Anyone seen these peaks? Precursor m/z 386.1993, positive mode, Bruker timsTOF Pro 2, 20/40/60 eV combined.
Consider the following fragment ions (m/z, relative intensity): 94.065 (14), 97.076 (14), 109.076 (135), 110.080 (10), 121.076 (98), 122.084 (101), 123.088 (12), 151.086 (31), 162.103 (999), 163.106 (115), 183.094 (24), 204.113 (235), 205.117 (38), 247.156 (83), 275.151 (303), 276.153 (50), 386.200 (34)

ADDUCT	[M+H]+
FORMULA	C20H24FN5O2
SMILES	Cc1nn(CCC#N)c(C)c1CCC(=O)N(C)CC(=O)Nc1cccc(F)c1
